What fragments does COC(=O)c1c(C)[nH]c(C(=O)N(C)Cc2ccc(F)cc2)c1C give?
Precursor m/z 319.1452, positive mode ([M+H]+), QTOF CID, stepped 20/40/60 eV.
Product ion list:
- strong: 109.046
- medium: 180.066 319.145 83.030 262.124
- weak: 140.088 122.061 120.045 152.071 148.040 230.098
Collision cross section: 174.7
